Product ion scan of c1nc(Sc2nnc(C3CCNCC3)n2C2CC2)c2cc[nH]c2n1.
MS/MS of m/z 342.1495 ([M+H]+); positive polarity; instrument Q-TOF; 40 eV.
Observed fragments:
#m/z, norm. int., assignment
134.0604, 0.31, 
146.0718, 0.31, C8H8N3+
147.0704, 0.56, 
148.0744, 0.46, C7H8N4+
159.0672, 0.53, 
161.0827, 1.00, C8H9N4+
173.0827, 0.68, 
174.0898, 0.44, C9H10N4+
199.0977, 0.32, 
228.1249, 0.87, 
232.0532, 0.63, C9H8N6S+
342.1499, 0.94, C16H20N7S+
Ion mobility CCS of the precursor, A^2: 183.6
